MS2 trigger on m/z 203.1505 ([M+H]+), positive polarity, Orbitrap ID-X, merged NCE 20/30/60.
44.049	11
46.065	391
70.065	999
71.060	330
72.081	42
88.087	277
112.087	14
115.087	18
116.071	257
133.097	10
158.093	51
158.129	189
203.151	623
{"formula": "C8H18N4O2", "fragments": "116.071 C5H10NO2+; 88.087 C3H10N3+; 71.060 C3H7N2+; 70.065 C4H8N+; 46.065 C2H8N+", "class": "Amino acids, peptides, and analogues", "np_class": "Amino acids and Peptides; Small peptides; Aminoacids", "smiles": "CN(C)C(N)=NCCCC(N)C(=O)O", "name": "(2S)-2-amino-5-[(N,N-dimethylcarbamimidoyl)amino]pentanoic acid"}
